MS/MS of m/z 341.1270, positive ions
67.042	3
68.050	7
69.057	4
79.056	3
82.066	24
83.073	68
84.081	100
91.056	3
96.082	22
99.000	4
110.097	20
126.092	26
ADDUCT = [M+H]+
NEUTRAL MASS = 340.1190
FORMULA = C16H21ClN2O4
RDBE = 7
SMILES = CC(=O)NC1CCCN(CCOc2ccc(C(=O)O)cc2Cl)C1
INSTRUMENT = Bruker timsTOF Pro 2
COLLISION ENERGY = 60 eV
CCS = 179.5
